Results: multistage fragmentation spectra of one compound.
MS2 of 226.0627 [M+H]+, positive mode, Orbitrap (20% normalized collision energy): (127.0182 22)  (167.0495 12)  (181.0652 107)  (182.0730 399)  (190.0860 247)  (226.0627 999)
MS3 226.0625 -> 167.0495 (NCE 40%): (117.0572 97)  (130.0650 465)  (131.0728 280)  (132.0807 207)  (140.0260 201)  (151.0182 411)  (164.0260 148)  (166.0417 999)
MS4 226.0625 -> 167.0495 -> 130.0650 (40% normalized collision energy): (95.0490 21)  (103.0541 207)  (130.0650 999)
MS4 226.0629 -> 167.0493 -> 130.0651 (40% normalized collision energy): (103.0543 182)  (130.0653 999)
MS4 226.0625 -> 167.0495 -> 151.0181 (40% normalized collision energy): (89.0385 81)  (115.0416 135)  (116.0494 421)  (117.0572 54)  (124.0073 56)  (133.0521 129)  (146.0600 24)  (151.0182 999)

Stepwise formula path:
C11H13ClNO2+ -(C2H3O2)-> C9H10ClN+ -(ClH2)-> C9H8N+
C11H13ClNO2+ -(C2H3O2)-> C9H10ClN+ -(ClH2)-> C9H8N+
C11H13ClNO2+ -(C2H3O2)-> C9H10ClN+ -(CH4)-> C8H6ClN+
FORMULA	C11H12ClNO2
SMILES	CC1(C)C(C(=O)O)C1c1ccncc1Cl
